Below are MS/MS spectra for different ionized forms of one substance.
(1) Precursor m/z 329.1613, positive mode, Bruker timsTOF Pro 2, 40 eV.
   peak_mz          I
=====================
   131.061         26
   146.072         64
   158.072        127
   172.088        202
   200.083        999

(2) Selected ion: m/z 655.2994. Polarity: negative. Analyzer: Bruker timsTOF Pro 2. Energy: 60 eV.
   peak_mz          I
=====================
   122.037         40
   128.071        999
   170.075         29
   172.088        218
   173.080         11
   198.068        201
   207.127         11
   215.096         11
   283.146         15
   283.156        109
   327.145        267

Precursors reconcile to 328.1540 from 329.1613 as [M+H]+, 328.1533 from 655.2994 as [2M-H]-.
{"formula": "C17H20N4O3", "fragments": "from the [M+H]+ precursor, 200.083 C11H10N3O+, 172.088 C10H10N3+, 158.072 C9H8N3+, 146.072 C8H8N3+", "smiles": "O=C(O)C1CCCN(C(=O)CCc2nncn2-c2ccccc2)C1"}
